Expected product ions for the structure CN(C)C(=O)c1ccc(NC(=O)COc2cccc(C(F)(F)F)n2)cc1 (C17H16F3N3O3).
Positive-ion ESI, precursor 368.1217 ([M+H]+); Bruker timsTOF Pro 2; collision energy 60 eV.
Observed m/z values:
n,Product m/z,Abundance,Annotation
1,72.045,0.06,C3H6NO+
2,78.035,0.22,
3,104.050,0.13,
4,120.045,0.11,
5,126.016,0.12,
6,128.031,1.00,C6H4F2N+
7,132.045,0.22,
8,146.022,0.57,C6H3F3N+
Collision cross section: 185.5
